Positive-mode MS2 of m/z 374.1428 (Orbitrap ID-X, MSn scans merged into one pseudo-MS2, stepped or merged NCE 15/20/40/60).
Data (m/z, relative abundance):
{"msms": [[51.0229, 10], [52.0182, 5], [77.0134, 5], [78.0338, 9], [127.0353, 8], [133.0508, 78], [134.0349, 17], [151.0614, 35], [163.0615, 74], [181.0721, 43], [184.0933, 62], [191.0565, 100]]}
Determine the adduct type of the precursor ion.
[M+H]+
exact_mass_neutral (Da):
373.1350
Precursor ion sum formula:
C18H18F2N5O2+
Peak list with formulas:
191.0565 C8H7N4O2+, 184.0933 C10H12F2N+, 163.0615 C7H7N4O+, 151.0614 C6H7N4O+, 134.0349 C6H4N3O+, 133.0508 C6H5N4+, 78.0338 C5H4N+, 51.0229 C4H3+
m/z 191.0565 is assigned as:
C8H7N4O2+
Q: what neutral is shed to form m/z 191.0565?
C10H11F2N
Candidate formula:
C18H17F2N5O2
Equivalents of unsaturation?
12
Identify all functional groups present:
amide; benzene ring; pyrrolidine; pyrazole; pyrimidine; aryl fluoride
Structure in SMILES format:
Cn1ncc2c(=O)n(CC(=O)N3CCC(c4c(F)cccc4F)C3)cnc21
